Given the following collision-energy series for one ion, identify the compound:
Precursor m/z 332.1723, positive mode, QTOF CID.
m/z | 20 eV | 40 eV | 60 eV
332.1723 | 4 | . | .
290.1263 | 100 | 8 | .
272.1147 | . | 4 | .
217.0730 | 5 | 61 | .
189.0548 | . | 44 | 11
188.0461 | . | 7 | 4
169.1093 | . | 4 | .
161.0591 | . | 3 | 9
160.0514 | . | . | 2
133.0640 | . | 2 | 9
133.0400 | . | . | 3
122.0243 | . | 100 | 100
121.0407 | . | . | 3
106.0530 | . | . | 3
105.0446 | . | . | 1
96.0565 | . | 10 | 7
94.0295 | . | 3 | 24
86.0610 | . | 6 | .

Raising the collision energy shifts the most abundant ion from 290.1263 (C13H16N5O3+) to 122.0243 (C6H4NO2+).
How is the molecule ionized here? [M+H]+
Annotate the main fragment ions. 290.1263 C13H16N5O3+, 217.0730 C10H9N4O2+, 122.0243 C6H4NO2+, 96.0565 C4H6N3+, 94.0295 C5H4NO+
What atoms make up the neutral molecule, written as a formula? C16H21N5O3
Which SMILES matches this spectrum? CC(C)Oc1ccc(C(=O)Nc2cnn(CC(=O)N(C)C)c2)cn1
